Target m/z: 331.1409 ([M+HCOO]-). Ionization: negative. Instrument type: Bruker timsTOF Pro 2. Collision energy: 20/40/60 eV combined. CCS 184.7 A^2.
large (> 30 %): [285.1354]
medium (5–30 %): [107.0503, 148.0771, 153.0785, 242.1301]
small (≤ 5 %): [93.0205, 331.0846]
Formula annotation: C15H18N4O2. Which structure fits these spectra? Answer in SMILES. CCn1cc(NC(=O)NC2COc3ccccc3C2)cn1. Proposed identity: 1-(3,4-dihydro-2H-1-benzopyran-3-yl)-3-(1-ethyl-1H-pyrazol-4-yl)urea.
